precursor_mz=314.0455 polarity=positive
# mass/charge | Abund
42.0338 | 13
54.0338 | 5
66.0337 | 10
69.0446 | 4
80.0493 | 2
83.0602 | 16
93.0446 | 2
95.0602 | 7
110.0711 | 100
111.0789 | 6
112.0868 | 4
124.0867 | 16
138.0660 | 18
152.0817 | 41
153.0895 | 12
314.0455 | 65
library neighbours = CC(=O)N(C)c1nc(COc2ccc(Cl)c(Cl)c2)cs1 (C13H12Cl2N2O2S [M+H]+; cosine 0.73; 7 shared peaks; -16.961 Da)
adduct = [M+H]+
neutral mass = 313.0385
candidate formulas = C13H13Cl2N3O2 (-0.8 ppm), C11H9ClFN5O3 (+1.4 ppm), C17H9F2NOS (+3.0 ppm); 32 CHNOPSFCl formulas within 5 ppm
formula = C13H13Cl2N3O2
precursor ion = C13H14Cl2N3O2+
groups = amide; benzene ring; pyrazole; aryl chloride
smiles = Cc1cc(NC(=O)COc2ccc(Cl)cc2Cl)n(C)n1
instrument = Orbitrap ID-X, MSn scans merged into one pseudo-MS2
collision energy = stepped or merged NCE 20/30/40/60
